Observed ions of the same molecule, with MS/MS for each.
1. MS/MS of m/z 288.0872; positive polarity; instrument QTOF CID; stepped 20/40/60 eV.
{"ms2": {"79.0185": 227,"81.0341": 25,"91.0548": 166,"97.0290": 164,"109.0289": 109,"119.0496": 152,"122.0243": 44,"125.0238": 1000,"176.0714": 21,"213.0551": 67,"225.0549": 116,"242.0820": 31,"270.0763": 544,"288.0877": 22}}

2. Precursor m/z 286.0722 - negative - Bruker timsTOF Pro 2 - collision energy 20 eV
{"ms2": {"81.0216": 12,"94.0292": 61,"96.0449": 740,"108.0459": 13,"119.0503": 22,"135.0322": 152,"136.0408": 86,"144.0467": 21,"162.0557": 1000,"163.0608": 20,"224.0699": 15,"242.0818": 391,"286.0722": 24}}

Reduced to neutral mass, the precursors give 287.0799 from 288.0872 as [M+H]+; 287.0795 from 286.0722 as [M-H]-.
Formula	C15H13NO5
Fragments	from the [M+H]+ precursor, 270.0763 C15H12NO4+; 125.0238 C6H5O3+; 97.0290 C5H5O2+; 91.0548 C7H7+; 79.0185 C5H3O+
Smiles	C1(C(=O)NCc2ccc(C(=O)O)o2)Cc2ccccc2O1
